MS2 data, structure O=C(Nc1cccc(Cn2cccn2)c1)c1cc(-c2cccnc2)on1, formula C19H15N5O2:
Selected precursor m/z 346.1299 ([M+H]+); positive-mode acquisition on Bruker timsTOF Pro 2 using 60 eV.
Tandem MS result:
# 30-100%
77.039 [C6H5+]; 78.034 [C5H4N+]; 104.050 [C7H6N+]; 132.045 [C8H6NO+]; 248.083 [C15H10N3O+]
# 5-30%
80.049 [C5H6N+]; 106.029; 116.049 [C8H6N+]; 143.061 [C9H7N2+]; 147.056 [C8H7N2O+]; 171.056 [C10H7N2O+]; 194.084; 195.093; 205.077; 206.078; 207.083; 220.087 [C14H10N3+]; 232.087 [C15H10N3+]; 276.076 [C16H10N3O2+]
# 0-5%
193.075
